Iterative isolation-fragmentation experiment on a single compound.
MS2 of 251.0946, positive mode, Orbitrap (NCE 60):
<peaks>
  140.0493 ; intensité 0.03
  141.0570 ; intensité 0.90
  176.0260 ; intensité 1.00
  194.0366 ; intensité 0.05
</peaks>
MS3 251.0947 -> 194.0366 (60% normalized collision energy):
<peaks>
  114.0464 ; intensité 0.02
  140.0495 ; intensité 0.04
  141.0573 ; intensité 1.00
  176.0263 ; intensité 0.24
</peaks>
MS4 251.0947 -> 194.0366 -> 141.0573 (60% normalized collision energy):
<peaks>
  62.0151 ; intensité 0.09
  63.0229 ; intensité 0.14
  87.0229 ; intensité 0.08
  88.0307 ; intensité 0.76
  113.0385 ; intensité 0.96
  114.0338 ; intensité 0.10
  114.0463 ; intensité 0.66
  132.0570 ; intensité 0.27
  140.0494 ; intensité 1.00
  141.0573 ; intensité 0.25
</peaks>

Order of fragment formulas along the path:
C13H16ClN2O+ -(C3H7N)-> C10H9ClNO+ -(ClH2O)-> C10H7N+
1. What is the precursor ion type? [M+H]+
2. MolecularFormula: C13H15ClN2O
3. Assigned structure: CC(O)CNCc1ccc(Cl)c2cccnc12
